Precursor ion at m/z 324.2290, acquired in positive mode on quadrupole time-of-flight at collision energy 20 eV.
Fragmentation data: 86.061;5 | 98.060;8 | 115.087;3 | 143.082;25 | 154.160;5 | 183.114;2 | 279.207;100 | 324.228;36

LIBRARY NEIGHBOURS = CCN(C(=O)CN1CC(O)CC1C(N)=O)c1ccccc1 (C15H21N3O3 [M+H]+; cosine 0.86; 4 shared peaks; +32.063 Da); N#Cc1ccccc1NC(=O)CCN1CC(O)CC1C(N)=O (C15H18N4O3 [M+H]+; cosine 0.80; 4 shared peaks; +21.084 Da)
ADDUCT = [M+H]+
FORMULA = C17H29N3O3
PRECURSOR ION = C17H30N3O3+
FRAGMENTS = 279.207 C16H27N2O2+; 154.160 C10H20N+; 143.082 C6H11N2O2+; 98.060 C5H8NO+; 86.061 C4H8NO+
NEUTRAL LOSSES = CH3NO (formamide (or NH3 + CO)) to 279.207
SMILES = CC1CCC(N(C(=O)CN2CCOCC2C(N)=O)C2CC2)CC1
